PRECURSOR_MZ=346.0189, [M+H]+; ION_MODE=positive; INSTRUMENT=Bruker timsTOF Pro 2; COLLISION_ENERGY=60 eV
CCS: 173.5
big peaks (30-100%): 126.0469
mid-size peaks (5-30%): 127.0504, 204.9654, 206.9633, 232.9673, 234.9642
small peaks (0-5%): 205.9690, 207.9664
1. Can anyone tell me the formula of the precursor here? C15H13BrN3O2+
2. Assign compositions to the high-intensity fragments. 204.9654 C10H6Br+, 126.0469 C10H6+
3. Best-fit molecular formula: C15H12BrN3O2
4. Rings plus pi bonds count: 11
5. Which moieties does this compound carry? amide; benzene ring; aryl bromide
6. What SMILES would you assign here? Cc1nc(CNC(=O)c2ccc3cc(Br)ccc3c2)no1
